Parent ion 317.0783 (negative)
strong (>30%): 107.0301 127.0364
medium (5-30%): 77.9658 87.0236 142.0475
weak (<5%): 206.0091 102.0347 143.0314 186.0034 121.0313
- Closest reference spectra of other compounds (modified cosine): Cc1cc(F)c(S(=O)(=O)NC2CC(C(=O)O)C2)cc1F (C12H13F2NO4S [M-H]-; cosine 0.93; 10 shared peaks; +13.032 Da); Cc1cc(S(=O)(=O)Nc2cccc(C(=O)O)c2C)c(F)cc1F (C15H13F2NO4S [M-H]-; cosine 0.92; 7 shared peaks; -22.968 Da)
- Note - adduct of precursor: [M-H]-
- MolecularFormula: C13H16F2N2O3S
- Main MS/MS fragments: 127.0364 C7H5F2-; 107.0301 C7H4F-; 87.0236 C7H3-; 77.9658 NO2S-
- Structural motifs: lactam; sulfonamide; benzene ring; aryl fluoride
- Structure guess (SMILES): Cc1cc(F)c(S(=O)(=O)NC2CCCCNC2=O)cc1F
- MS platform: Bruker timsTOF Pro 2
- CE: 60 eV
- Collision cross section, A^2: 168.5
